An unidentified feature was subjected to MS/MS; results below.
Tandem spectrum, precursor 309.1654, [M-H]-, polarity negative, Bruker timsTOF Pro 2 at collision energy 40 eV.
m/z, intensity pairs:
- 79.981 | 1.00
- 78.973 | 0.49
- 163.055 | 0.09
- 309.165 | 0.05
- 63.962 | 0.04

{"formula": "C16H26N2O2S", "smiles": "C1CN(Cc2ccccc2CC(C)C)CCC1S(N)(=O)=O", "name": "1-{[2-(2-methylpropyl)phenyl]methyl}piperidine-4-sulfonamide"}
